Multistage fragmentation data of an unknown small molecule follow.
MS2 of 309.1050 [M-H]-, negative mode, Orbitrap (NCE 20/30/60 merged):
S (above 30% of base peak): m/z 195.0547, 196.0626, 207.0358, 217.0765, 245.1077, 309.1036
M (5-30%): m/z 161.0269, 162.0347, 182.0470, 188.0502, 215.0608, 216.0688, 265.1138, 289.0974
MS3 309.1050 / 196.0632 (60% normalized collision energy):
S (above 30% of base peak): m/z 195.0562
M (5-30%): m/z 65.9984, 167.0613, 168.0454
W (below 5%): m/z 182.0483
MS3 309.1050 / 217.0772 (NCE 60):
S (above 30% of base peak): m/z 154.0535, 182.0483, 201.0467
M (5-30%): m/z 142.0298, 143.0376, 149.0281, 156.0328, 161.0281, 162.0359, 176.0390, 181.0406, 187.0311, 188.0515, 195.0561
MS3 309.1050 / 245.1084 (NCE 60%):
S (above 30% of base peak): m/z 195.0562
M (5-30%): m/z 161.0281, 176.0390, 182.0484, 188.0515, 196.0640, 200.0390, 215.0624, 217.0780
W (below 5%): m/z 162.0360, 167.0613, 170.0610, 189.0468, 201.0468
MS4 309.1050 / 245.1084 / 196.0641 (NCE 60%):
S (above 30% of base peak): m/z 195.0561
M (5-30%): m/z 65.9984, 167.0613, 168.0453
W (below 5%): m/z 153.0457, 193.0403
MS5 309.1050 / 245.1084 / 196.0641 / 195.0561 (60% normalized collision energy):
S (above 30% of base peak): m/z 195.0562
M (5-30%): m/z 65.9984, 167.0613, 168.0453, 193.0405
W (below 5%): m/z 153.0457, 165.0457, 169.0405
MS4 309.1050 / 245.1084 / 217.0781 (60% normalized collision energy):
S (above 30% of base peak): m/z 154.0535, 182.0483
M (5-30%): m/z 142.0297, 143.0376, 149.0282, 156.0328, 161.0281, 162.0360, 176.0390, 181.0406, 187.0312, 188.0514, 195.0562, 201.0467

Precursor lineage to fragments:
C15H15F2N2O3-, minus CHFO2 gives C14H14FN2O-, minus C2H4 gives C12H10FN2O-
- Elemental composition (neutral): C15H16F2N2O3
- Molecular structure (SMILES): CCCNc1c(F)cc2c(=O)c(C(=O)O)cn(CC)c2c1F
